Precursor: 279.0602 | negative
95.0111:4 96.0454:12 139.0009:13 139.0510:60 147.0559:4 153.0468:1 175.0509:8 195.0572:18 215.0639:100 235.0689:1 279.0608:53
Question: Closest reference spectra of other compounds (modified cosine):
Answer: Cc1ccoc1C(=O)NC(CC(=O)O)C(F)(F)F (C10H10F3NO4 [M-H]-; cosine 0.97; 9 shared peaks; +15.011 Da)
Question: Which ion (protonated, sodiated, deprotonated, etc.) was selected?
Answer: [M-H]-
Question: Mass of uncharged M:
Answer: 280.0671
Question: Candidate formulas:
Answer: C10H11F3N2O4 (+1.4 ppm), C8H13F5N2OS (+2.1 ppm), C13H10F6 (-4.3 ppm); 45 CHNOPSFCl formulas within 10 ppm
Question: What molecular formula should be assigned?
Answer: C10H11F3N2O4
Question: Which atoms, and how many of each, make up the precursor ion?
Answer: C10H10F3N2O4-
Question: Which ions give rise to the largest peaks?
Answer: 215.0639 C9H9F2N2O2-; 195.0572 C9H8FN2O2-; 175.0509 C9H7N2O2-; 147.0559 C8H7N2O-; 139.0510 C6H7N2O2-; 139.0009 C4H2F3O2-; 96.0454 C5H6NO-; 95.0111 C3H2F3-
Question: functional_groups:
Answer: carboxylic acid; amide; trifluoromethyl
Question: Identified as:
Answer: 3-[(2,4-dimethyl-1,3-oxazol-5-yl)formamido]-4,4,4-trifluorobutanoic acid
Question: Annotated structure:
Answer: Cc1nc(C)c(C(=O)NC(CC(=O)O)C(F)(F)F)o1
Question: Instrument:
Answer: Bruker timsTOF Pro 2
Question: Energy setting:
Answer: stepped 20/40/60 eV
Question: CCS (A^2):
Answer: 158.3
